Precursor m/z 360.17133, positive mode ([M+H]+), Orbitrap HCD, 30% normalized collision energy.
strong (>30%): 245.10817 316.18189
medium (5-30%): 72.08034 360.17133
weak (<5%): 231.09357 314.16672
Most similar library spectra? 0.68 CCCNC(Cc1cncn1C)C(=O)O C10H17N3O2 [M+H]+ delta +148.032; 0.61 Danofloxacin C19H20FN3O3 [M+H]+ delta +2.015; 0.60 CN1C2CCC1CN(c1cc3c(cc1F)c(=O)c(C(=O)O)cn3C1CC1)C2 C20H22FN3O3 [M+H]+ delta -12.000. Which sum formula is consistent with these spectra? C19H22FN3O3. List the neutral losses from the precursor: CO2 (carbon dioxide) to 316.18189. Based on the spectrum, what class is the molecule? Organoheterocyclic compounds > Quinolines and derivatives > Quinoline carboxylic acids. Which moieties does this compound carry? carboxylic acid, tertiary amine, aniline nitrogen, benzene ring, pyridine, piperazine, aryl fluoride. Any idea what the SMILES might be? c1(N2CCN(CC)CC2)cc2c(cc1F)c(=O)c(C(=O)O)cn2C1CC1. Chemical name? Enrofloxacin.
